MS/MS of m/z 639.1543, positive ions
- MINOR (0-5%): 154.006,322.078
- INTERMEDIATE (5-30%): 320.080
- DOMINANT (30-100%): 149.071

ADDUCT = [2M+H]+
FORMULA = C15H14ClN3O3
FRAGMENTS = 320.080 C15H15ClN3O3+, 149.071 C8H9N2O+
SMILES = O=C(O)c1cc(Cl)cc(NC(=O)c2n[nH]c3c2CCCC3)c1
NAME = 3-chloro-5-(4,5,6,7-tetrahydro-1H-indazole-3-amido)benzoic acid
INSTRUMENT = Bruker timsTOF Pro 2
COLLISION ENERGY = 40 eV
CCS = 256.3
